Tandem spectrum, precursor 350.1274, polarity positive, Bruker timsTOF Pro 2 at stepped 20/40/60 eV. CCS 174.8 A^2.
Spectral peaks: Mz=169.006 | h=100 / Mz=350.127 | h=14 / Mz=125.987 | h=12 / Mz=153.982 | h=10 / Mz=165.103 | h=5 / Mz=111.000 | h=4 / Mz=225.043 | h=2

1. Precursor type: [M+H]+
2. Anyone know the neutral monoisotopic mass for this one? 349.1193
3. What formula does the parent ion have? C17H21ClN3O3+
4. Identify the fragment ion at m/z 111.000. C6H4Cl+
5. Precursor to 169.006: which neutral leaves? C9H15N3O
6. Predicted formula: C17H20ClN3O3
7. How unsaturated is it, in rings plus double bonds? 9
8. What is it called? 2-chloro-6-methoxy-N-[(1S,3R)-3-[(5-methyl-1,3,4-oxadiazol-2-yl)methyl]cyclopentyl]benzamide
9. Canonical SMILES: COc1cccc(Cl)c1C(=O)NC1CCC(Cc2nnc(C)o2)C1
